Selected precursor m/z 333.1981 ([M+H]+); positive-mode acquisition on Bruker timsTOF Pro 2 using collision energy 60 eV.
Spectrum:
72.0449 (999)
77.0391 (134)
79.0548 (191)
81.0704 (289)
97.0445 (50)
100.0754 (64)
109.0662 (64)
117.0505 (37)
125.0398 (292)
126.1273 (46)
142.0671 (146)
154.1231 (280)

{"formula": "C16H26F2N2O3", "smiles": "CN(C)C(=O)C1CCCC(NC(=O)C(F)(F)C2(O)CCCC2)C1", "name": "3-[2,2-difluoro-2-(1-hydroxycyclopentyl)acetamido]-N,N-dimethylcyclohexane-1-carboxamide"}
